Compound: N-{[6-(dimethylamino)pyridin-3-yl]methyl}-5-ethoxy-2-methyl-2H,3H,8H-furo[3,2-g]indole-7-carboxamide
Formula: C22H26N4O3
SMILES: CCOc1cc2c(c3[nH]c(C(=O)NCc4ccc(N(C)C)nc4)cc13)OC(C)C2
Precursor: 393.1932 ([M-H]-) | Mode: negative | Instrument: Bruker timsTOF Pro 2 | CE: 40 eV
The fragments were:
172.0409:0.22 C10H6NO2-
186.0561:0.23 C11H8NO2-
187.0634:0.14
229.0620:0.41 C12H9N2O3-
266.1177:0.19
349.1315:1.00 C19H17N4O3-
363.1467:0.25 C20H19N4O3-
364.1548:0.57 C20H20N4O3-
